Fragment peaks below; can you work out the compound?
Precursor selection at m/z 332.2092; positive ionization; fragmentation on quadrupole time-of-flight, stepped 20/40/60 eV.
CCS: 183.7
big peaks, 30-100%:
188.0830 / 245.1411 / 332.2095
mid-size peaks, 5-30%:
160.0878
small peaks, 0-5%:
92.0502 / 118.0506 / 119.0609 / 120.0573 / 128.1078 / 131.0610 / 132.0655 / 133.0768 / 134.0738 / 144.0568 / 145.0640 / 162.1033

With [M+H]+ as the ion type, we get M = 332.2092 - 1.0073 = 331.2019.
The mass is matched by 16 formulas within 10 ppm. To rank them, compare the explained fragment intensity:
C17H25N5O2 +3.3 ppm, 100%
C12H26ClN9 +5.9 ppm, 81%
C9H27ClFN9O +2.4 ppm, 78%
C12H23F2N9 -7.6 ppm, 54%
C14H26F5N3 -8.3 ppm, 46%
The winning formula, C17H25N5O2, shows a +3.3 ppm deviation and RDBE 8.
Fragment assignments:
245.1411 C13H17N4O+, loss of morpholine (C4H9NO)
188.0830 C10H10N3O+, loss of C7H16N2O
160.0878 C9H10N3+, loss of C8H16N2O2
92.0502 C6H6N+, loss of C11H20N4O2
Fragment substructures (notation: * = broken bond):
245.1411 *C(C)CNC(=O)c1cc2c(C)nn(C)c2nc1C
188.0830 *C(=O)c1cc2c(C)nn(C)c2nc1C
160.0878 *c1cc2c(C)nn(C)c2nc1C
The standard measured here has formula C17H25N5O2 and structure Cc1nc2c(cc1C(=O)NCC(C)N1CCOCC1)c(C)nn2C.
Heads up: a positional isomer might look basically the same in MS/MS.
